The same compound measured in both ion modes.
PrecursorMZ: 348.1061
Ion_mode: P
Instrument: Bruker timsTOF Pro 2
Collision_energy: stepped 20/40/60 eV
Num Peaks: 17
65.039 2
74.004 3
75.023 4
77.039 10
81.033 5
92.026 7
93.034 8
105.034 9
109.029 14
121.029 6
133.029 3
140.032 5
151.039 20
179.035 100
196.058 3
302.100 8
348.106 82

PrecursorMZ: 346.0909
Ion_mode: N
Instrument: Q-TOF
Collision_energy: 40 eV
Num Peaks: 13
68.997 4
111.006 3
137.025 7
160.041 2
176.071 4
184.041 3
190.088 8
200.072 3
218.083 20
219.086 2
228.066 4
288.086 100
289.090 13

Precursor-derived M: 347.0988 from 348.1061 as [M+H]+; 347.0982 from 346.0909 as [M-H]-.
{"formula": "C15H16F3NO5", "fragments": "from the [M+H]+ precursor, 151.039 C8H7O3+, 109.029 C6H5O2+, 105.034 C7H5O+, 93.034 C6H5O+, 77.039 C6H5+", "smiles": "c1c(OCC(=O)O)cccc1C(=O)N1CC(C)OC(C(F)(F)F)C1"}
